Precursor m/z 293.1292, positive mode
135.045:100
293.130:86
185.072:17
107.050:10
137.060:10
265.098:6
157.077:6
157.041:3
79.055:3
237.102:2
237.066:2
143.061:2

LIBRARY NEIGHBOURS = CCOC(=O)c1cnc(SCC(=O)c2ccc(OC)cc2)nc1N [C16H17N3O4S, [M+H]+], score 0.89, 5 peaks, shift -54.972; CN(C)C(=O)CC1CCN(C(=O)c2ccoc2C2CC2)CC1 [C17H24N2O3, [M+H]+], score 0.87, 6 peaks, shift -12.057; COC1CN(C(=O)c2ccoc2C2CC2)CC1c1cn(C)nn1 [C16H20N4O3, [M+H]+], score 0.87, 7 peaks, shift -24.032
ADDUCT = [M+H]+
FORMULA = C18H16N2O2
SMILES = N#Cc1cccc2c1CCCN2C(=O)c1ccoc1C1CC1
NAME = 1-(2-cyclopropylfuran-3-carbonyl)-1,2,3,4-tetrahydroquinoline-5-carbonitrile
INSTRUMENT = Bruker timsTOF Pro 2
COLLISION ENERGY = 20 eV
CCS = 169.0
